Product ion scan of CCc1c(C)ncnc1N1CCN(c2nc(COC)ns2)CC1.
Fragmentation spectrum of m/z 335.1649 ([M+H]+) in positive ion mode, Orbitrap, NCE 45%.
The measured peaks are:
peaks = {
    98.0059: 0.06,
    125.0168: 0.14,
    127.0324: 0.12,
    134.0713: 0.07,
    137.0948: 0.12,
    142.0434: 0.07,
    148.0869: 0.13,
    150.1026: 0.35,
    162.1027: 0.50,
    163.1105: 0.06,
    164.1183: 1.00,
    188.1183: 0.06,
    198.0696: 0.21,
    203.1293: 0.06,
    303.1390: 0.67,
    335.1651: 0.20
}
